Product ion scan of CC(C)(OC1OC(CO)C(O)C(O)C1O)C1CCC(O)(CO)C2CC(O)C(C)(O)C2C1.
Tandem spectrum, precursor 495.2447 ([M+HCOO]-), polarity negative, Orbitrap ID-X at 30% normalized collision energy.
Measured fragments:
44.998	100
59.013	15
71.013	24
89.024	23
101.024	23
113.024	21
119.035	14
143.034	8
161.045	41
179.056	7
287.185	11
449.238	39
